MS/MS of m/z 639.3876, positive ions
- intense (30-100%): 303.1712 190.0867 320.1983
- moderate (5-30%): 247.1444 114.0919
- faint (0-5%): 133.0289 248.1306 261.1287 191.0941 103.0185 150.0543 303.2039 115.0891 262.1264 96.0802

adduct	[2M+H]+
formula	C17H25N3O3
groups	amide, primary amine, benzene ring
smiles	CCCNC(=O)c1cccc(C(=O)N2CCCOC(CN)C2)c1
instrument	Bruker timsTOF Pro 2
collision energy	60 eV
ccs	240.9
